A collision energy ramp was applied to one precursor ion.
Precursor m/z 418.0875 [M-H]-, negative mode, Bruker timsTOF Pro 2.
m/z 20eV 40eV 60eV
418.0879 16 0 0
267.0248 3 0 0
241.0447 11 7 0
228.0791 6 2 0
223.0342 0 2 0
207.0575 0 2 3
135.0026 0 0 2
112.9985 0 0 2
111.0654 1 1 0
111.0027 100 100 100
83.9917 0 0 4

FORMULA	C22H17N3O4S
SMILES	COC(=O)c1cccc(NC(=O)c2oc3ccccc3c2CSc2ncccn2)c1
